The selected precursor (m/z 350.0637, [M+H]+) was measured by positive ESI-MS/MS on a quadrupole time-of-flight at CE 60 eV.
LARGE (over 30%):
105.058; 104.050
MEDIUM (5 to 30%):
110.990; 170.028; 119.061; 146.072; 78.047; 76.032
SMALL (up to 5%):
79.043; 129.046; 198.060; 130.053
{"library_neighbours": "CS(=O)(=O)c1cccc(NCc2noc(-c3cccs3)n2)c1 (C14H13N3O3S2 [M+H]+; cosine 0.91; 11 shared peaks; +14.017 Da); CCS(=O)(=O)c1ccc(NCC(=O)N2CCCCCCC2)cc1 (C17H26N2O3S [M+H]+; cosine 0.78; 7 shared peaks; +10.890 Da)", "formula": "C15H15N3O3S2", "precursor_ion": "C15H16N3O3S2+", "smiles": "CCS(=O)(=O)c1cccc(NCc2noc(-c3cccs3)n2)c1"}
